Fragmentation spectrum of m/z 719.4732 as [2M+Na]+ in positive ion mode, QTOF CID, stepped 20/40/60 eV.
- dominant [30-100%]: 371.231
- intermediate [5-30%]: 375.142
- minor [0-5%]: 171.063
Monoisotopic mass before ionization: 348.2413. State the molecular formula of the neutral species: C20H32N2O3. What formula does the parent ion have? C40H64N4NaO6+. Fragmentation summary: 371.231 C20H32N2NaO3+.
